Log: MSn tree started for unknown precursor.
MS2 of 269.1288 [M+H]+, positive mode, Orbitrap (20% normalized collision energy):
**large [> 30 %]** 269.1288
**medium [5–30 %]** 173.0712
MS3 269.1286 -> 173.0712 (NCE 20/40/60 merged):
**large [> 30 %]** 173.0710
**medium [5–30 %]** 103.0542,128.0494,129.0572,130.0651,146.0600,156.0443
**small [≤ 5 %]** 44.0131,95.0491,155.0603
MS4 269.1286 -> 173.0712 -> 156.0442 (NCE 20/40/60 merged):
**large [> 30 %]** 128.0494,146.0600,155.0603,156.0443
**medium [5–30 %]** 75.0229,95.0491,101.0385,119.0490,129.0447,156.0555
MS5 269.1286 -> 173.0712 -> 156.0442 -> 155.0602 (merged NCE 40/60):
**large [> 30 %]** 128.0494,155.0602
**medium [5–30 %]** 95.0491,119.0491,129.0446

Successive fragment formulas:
C16H17N2O2+ -(C6H8O)-> C10H9N2O+ -(H3N)-> C10H6NO+
What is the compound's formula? C16H16N2O2
Annotation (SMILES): O=C(NC1C=CC(CO)C1)c1cccc2cnccc12
